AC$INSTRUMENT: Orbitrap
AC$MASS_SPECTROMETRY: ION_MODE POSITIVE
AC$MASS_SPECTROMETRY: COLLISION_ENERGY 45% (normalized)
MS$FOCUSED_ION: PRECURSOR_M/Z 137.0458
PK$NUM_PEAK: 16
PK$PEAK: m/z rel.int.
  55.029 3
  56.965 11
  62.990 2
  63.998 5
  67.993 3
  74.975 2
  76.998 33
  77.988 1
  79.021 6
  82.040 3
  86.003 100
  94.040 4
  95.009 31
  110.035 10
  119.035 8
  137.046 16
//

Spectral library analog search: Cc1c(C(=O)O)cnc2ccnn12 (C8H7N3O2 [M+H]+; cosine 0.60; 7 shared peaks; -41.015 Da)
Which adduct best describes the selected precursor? [M+H]+
Which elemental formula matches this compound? C5H4N4O
Assign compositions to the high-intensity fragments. 119.035 C5H3N4+
Losses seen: H2O (water) to 119.035
Identify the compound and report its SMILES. O=c1nc[nH]c2nc[nH]c12
What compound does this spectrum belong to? Hypoxanthine
Found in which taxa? Escherichia coli, Homo sapiens, Beta vulgaris
